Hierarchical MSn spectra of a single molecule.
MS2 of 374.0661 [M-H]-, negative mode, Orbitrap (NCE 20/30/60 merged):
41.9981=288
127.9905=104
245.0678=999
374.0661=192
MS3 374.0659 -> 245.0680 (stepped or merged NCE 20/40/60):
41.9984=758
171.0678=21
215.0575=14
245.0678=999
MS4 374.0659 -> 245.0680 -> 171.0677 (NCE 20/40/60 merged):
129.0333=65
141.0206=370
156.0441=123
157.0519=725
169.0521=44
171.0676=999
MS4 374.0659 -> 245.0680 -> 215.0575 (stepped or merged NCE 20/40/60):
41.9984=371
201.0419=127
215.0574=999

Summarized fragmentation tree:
C16H13ClN5O4- -(C5H4ClNO)-> C11H9N4O3- -(CH2O)-> C10H7N4O2-
FORMULA	C16H14ClN5O4
SMILES	Cn1c(=O)[nH]c(=O)c2cc(C(=O)NCCOc3ncccc3Cl)cnc21
